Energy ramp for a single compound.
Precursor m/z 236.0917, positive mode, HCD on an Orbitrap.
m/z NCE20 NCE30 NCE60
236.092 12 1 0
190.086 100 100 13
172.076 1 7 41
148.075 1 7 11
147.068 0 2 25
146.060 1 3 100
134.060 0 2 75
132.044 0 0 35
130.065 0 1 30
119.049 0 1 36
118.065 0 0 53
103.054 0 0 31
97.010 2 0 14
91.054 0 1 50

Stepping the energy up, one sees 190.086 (C11H12NO2+) lose its lead to 146.060 (C9H8NO+).
Q: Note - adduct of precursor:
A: [M+H]+
Q: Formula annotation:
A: C12H13NO4
Q: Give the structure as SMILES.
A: CC(O)(CN1Cc2ccccc2C1=O)C(=O)O
